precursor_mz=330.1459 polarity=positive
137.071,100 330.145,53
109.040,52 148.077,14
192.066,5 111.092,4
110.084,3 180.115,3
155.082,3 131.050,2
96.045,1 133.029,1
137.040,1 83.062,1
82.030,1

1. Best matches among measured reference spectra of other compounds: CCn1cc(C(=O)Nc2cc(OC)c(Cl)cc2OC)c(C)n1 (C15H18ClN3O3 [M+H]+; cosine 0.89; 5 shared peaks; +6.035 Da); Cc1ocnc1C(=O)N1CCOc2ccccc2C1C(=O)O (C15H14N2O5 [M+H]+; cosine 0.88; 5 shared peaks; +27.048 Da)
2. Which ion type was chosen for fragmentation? [M+H]+
3. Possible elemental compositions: C17H19N3O4 (+3.2 ppm), C8H18F3N9S (+8.6 ppm), C10H24FN5O2S2 (+9.4 ppm); 47 CHNOPSFCl formulas within 10 ppm
4. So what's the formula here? C17H19N3O4
5. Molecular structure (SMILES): CCn1cc(C(=O)N2CCOc3ccccc3C2C(=O)O)c(C)n1
6. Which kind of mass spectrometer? Bruker timsTOF Pro 2
7. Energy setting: 20/40/60 eV combined
